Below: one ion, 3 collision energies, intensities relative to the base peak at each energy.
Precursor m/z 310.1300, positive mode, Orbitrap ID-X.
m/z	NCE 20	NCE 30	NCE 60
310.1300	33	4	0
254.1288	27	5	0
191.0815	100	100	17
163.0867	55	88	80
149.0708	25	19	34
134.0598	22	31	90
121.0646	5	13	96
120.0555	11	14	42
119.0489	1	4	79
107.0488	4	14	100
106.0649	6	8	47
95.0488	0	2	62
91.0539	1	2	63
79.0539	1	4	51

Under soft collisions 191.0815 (C10H11N2O2+) leads; under hard collisions 107.0488 (C7H7O+) leads.
adduct: [M+H]+
fragments: 191.0815 C10H11N2O2+; 163.0867 C9H11N2O+; 149.0708 C8H9N2O+; 134.0598 C8H8NO+; 120.0555 C6H6N3+; 119.0489 C8H7O+; 107.0488 C7H7O+; 106.0649 C7H8N+
formula: C16H15N5O2
smiles: COc1ccccc1C=NNC(=O)Cn1nc2ccccc2n1
